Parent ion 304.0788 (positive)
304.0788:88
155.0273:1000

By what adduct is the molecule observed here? [M+H]+. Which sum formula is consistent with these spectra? C11H17N3O3S2. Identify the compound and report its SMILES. CC1CS(=O)(=O)CCN1C(=O)NCCc1nccs1. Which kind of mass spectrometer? Orbitrap ID-X. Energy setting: NCE 15%.
